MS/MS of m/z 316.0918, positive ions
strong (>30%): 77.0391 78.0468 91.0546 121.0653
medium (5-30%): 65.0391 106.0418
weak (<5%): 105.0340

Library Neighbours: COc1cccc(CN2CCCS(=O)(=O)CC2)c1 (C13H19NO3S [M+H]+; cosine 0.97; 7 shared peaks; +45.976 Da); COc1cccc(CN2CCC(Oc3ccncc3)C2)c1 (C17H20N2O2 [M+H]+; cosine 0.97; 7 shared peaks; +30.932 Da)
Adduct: [M+H]+
Neutral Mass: 315.0842
Formula: C16H14FN3OS
Diagnostic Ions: 91.0546 = benzyl/tropylium, 77.0391 = phenyl
Groups: methoxy, thioether, benzene ring, aryl fluoride
Smiles: COc1cccc(CSc2nnc(-c3ccccc3F)[nH]2)c1
Instrument: Bruker timsTOF Pro 2
Collision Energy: 60 eV
Ccs: 169.0
